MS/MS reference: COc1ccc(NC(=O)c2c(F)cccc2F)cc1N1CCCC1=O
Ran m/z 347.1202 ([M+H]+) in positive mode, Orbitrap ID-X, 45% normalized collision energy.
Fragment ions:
Big peaks [over 30%] | 141.0145; 191.0814; 329.1098
Mid-size peaks [5 to 30%] | 69.0333; 173.0710; 175.0628; 188.0942; 190.0861; 206.1050; 277.0786; 314.0863; 332.0970; 347.1204
Small peaks [up to 5%] | 147.0677; 148.0756; 193.0729; 205.0970; 276.0705; 279.0946; 291.0939
